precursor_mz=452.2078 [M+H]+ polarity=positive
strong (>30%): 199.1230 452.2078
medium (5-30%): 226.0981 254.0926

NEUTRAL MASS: 451.2008
CANDIDATE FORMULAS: C27H25N5O2 (-0.7 ppm), C22H28F3N5S (-2.7 ppm), C20H31F2NO8 (-2.8 ppm); 77 CHNOPSFCl formulas within 5 ppm
FORMULA: C27H25N5O2
FRAGMENTS: 226.0981 C13H12N3O+, 199.1230 C13H15N2+
SMILES: Cc1nn(-c2ccccc2)c2nc(C(=O)N3CCC(C4C(=O)Nc5ccccc54)CC3)ccc12
INSTRUMENT: Orbitrap ID-X
COLLISION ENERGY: NCE 20%
